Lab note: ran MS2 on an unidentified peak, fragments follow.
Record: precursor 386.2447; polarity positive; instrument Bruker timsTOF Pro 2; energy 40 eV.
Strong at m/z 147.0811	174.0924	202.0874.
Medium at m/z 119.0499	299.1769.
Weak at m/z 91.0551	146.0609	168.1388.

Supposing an [M+H]+ ion, M works out to 386.2447 - 1.0073 = 385.2374 Da.
Candidate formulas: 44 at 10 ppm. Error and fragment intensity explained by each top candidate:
C22H31N3O3 +2.3 ppm, 99%
C16H32N7O2P +5.0 ppm, 68%
C15H28FN9O2 +6.3 ppm, 68%
We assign C22H31N3O3, which fits the MS/MS peaks best (+2.3 ppm; RDBE = 9).
Which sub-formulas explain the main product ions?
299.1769 C18H23N2O2+, loss of morpholine (C4H9NO)
202.0874 C12H12NO2+, loss of C10H20N2O
174.0924 C11H12NO+, loss of C11H20N2O2
146.0609 C9H8NO+, loss of C13H24N2O2
119.0499 C8H7O+, loss of C14H25N3O2
Correct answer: CCOc1ccc(-c2nc(CN3CCC(CN4CCOCC4)CC3)co2)cc1 with formula C22H31N3O3
